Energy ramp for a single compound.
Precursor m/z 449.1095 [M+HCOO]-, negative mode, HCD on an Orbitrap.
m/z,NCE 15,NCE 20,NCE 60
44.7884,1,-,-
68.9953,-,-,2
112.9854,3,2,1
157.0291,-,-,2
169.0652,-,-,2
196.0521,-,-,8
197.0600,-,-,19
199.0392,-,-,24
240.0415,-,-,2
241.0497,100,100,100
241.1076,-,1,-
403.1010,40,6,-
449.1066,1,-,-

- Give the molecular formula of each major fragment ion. 241.0497 C14H9O4-; 197.0600 C13H9O2-
- What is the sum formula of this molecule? C20H20O9
- Which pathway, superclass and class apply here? Shikimates and Phenylpropanoids; Isoflavonoids
- Canonical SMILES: OCC1OC(Oc2cc(O)cc(-c3cc4ccc(O)cc4o3)c2)C(O)C(O)C1O
- Annotated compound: MMGP
